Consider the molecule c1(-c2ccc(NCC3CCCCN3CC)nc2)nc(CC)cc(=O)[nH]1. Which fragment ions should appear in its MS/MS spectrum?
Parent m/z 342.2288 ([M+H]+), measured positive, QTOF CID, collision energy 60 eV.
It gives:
strong (>30%): 112.113 [C7H14N+] 126.128 [C8H16N+]
medium (5-30%): 72.082 [C4H10N+] 84.081 [C5H10N+] 98.097 [C6H12N+] 200.083 [C11H10N3O+] 217.109 [C11H13N4O+] 241.109 [C13H13N4O+]
CCS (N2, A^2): 188.3
